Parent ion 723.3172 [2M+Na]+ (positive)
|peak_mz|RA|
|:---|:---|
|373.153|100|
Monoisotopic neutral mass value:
350.1630
Based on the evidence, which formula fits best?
C21H22N2O3
Best-matching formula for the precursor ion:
C42H44N4NaO6+
Instrument:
Bruker timsTOF Pro 2
Which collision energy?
20 eV
CCS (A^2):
273.3
